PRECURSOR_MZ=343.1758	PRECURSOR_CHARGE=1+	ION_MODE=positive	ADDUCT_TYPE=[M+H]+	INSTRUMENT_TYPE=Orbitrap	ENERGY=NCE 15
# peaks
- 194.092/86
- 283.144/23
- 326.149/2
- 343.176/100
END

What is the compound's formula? C18H22N4O3. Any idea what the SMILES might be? Cc1cc(C)cc(NC(=O)CN2CCC(c3cc(=O)[nH]c(=O)[nH]3)C2)c1.
